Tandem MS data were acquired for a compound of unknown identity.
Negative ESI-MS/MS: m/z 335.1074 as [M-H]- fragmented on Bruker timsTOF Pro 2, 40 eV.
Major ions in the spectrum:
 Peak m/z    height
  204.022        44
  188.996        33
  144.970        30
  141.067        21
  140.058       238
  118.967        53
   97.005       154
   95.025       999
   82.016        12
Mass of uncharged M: 336.1144. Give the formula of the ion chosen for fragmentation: C16H19N2O4S-. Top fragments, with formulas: 188.996 C5H5N2O4S-; 140.058 C6H8N2O2-; 95.025 C4H3N2O-. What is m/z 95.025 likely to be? C4H3N2O-. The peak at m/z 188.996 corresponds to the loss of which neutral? C11H14. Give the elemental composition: C16H20N2O4S. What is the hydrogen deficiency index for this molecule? 8. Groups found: methoxy, benzene ring. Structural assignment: COCCc1noc(CS(=O)(=O)C2CCCc3ccccc32)n1.
